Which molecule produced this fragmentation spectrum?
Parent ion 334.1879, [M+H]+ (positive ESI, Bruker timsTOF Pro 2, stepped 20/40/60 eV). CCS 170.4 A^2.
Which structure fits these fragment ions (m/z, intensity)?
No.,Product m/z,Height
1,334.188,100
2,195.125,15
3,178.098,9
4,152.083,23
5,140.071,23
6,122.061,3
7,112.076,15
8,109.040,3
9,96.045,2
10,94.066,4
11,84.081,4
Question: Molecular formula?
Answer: C16H23N5O3
Question: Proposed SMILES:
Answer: n1c(OC)ccnc1N1CCN(C(=O)C2CCN(C)C(=O)C2)CC1
Question: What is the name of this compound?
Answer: 4-[4-(4-methoxypyrimidin-2-yl)piperazine-1-carbonyl]-1-methylpiperidin-2-one
